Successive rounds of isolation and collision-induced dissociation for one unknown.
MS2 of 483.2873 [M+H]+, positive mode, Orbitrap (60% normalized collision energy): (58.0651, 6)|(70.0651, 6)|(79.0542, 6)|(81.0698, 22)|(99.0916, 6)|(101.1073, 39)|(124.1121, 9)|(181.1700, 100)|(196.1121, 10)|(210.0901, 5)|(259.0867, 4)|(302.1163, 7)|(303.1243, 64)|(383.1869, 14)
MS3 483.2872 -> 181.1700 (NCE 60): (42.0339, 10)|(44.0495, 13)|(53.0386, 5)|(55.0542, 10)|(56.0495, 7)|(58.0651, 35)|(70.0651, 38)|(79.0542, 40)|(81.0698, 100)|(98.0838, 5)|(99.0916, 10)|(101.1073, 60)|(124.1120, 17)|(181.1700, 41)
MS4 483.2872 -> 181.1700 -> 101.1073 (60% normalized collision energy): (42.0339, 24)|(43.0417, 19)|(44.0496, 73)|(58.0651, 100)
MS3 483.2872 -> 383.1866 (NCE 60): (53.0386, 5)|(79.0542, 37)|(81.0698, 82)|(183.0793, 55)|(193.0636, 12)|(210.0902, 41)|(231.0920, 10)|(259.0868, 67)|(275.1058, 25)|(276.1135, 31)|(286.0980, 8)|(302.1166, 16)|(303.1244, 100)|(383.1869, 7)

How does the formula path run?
C29H35N6O+ -(C18H14N4O)-> C11H21N2+ -(C6H8)-> C5H13N2+
C29H35N6O+ -(C5H12N2)-> C24H23N4O+
Candidate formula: C29H34N6O
Translate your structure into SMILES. CN1CCN(C2CCC(n3cc(-c4ccc(Oc5ccccc5)cc4)c4c(N)ncnc43)CC2)CC1
